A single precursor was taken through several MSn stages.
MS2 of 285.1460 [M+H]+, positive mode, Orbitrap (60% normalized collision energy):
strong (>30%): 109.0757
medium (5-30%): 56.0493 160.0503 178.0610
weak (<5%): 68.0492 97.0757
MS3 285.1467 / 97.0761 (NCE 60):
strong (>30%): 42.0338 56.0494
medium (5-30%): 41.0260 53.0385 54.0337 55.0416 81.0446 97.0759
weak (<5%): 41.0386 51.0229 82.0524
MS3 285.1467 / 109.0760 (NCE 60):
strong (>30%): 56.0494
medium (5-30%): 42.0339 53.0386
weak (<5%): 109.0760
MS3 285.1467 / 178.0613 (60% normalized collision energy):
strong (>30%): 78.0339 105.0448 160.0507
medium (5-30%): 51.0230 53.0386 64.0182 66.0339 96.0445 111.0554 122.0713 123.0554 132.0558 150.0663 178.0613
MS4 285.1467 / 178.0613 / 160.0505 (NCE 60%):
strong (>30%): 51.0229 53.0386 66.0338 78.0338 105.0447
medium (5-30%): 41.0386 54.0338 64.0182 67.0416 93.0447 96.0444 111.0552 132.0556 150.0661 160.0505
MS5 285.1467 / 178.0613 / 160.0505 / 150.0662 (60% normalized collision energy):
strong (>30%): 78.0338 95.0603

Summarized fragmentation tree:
C14H17N6O+, minus C9H8N4O gives C5H9N2+
C14H17N6O+, minus C8H8N4O gives C6H9N2+
Formula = C14H16N6O
Smiles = Cc1ccn2ncc(C(=O)NCc3cnn(C)c3C)c2n1
